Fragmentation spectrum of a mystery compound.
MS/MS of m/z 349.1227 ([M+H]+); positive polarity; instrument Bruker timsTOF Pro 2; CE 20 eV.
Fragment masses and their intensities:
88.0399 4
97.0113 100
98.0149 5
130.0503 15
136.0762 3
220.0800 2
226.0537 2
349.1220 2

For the [M+H]+ case the neutral comes to 349.1227 - 1.0073 = 348.1154 Da.
Mass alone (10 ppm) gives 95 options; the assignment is C17H20N2O4S, error +3.0 ppm, RDBE 9.
Main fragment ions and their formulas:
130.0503 C5H8NO3+, loss of C12H13NOS
97.0113 C5H5S+, loss of C12H16N2O4
88.0399 C3H6NO2+, loss of C14H15NO2S
Fragment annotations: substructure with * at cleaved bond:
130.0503 *C(=O)CCNC(=O)OC
97.0113 *Cc1cccs1
88.0399 *CNC(=O)OC
Verdict: COC(=O)NCCC(=O)N(Cc1cccs1)c1ccc(OC)cc1 (formula C17H20N2O4S).
